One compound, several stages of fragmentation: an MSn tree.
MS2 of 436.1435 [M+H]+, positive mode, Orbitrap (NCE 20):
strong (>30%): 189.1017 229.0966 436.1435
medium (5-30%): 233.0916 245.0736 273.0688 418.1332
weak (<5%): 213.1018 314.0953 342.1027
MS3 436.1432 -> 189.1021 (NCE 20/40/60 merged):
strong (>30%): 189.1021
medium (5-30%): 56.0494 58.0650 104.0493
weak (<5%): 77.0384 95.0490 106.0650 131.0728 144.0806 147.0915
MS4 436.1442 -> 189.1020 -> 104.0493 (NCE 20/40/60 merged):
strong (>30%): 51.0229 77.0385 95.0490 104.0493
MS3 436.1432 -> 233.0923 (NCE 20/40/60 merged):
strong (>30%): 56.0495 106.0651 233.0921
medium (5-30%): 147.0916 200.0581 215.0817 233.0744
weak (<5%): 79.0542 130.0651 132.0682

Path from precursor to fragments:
C22H22N5O3S+ -(C11H9N3O2S)-> C11H13N2O+
Formula: C22H21N5O3S
Smiles: Cc1c(C(=O)CSc2n[nH]c(COc3ccccc3)n2)c(=O)n(-c2ccccc2)n1C
